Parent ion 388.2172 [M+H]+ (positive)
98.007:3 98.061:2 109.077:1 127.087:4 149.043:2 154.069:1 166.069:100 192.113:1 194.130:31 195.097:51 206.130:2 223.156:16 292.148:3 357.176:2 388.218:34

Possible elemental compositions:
C20H29N5OS (+1.7 ppm), C17H27F2N5O3 (+4.5 ppm), C22H30ClN3O (+5.6 ppm), C20H26FN5O2 (+7.4 ppm), C15H27ClFN9 (+9.6 ppm); 54 CHNOPSFCl formulas within 10 ppm
Elemental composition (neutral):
C20H29N5OS
Determine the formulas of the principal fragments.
223.156 C11H19N4O+, 195.097 C10H15N2S+, 194.130 C10H16N3O+, 166.069 C9H12NS+, 127.087 C6H11N2O+
Which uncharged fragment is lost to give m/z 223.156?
C9H11NS
SMILES:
N1(C)C(=O)CC(CNCc2cnc(C3CCCC3)s2)C1c1cnn(C)c1C
Instrument:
Bruker timsTOF Pro 2
Energy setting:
20 eV
Collision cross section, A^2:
195.8
